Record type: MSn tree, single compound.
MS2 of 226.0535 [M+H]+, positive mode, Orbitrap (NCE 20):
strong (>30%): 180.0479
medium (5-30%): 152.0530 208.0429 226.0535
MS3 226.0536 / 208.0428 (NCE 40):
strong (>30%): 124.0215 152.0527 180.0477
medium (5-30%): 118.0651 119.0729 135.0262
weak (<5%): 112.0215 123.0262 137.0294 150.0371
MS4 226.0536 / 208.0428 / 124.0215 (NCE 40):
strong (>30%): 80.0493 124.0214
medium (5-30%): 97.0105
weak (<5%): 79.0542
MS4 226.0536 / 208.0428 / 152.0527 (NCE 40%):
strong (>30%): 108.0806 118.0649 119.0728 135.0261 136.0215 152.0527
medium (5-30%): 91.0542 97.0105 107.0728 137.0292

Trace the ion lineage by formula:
C10H12NO3S+, minus H2O gives C10H10NO2S+, minus C4H4O2 gives C6H6NS+
C10H12NO3S+, minus H2O gives C10H10NO2S+, minus C2O2 gives C8H10NS+
{"formula": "C10H11NO3S", "smiles": "O=C(O)CN1C(=O)CCCc2sccc21"}
